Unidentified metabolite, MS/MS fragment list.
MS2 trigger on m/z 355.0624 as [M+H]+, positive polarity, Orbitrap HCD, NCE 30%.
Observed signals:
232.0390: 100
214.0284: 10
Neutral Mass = 354.0553
Fragments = 214.0284 C7H8N3O3S+
Formula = C14H15ClN4O3S
Rdbe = 9
Smiles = Cc1ccc(Cl)cc1NC(=O)c1cc2n(n1)CCN(C)S2(=O)=O
